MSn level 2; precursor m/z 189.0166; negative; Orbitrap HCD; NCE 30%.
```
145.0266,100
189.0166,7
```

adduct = [M-H]-
neutral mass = 190.0242
candidate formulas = C6H2N6O2 (-0.2 ppm), C8H5F3O2 (-1.5 ppm), C11H4F2O (+4.5 ppm); 4 CHNOPSFCl formulas within 5 ppm
formula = C8H5F3O2
fragments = 145.0266 C7H4F3-
smiles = O=C(O)c1cccc(C(F)(F)F)c1
name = 3-(Trifluoromethyl)benzoic acid
